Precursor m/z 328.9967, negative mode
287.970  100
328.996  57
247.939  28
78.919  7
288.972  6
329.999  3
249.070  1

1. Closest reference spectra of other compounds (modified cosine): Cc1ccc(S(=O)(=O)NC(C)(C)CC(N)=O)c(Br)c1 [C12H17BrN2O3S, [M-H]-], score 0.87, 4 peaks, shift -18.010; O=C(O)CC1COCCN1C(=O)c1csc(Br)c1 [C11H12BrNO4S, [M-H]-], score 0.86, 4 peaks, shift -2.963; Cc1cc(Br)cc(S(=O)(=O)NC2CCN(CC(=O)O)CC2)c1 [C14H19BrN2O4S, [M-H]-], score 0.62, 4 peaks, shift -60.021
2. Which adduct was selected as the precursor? [M-H]-
3. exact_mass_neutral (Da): 330.0038
4. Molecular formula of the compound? C12H15BrN2O2S
5. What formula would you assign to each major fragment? 287.970 C10H11BrNO2S-, 247.939 C7H7BrNO2S-, 78.919 Br-
6. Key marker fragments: 78.919 = bromide
7. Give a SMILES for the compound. c1cc(C)c(Br)c(S(=O)(=O)NC(CC)CC#N)c1
8. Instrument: Bruker timsTOF Pro 2
9. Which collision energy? 20 eV
10. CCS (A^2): 160.2
